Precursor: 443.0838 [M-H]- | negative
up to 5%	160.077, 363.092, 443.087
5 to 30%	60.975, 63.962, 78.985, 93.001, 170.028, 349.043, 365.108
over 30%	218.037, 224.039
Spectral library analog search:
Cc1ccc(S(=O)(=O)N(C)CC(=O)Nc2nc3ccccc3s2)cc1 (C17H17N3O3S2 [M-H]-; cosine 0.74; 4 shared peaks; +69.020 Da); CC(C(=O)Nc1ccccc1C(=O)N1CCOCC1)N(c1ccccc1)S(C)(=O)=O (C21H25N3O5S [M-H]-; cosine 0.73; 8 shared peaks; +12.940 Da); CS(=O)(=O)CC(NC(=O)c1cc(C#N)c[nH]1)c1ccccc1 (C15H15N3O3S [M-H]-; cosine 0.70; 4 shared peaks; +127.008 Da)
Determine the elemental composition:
C22H21ClN2O4S
Unsaturation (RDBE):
13
Groups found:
amide; aniline nitrogen; sulfonamide; benzene ring; aryl chloride
Predicted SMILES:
CC(C(=O)Nc1cc(Cl)ccc1Oc1ccccc1)N(c1ccccc1)S(C)(=O)=O
Which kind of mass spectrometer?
Orbitrap ID-X
Collision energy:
merged NCE 20/30/60
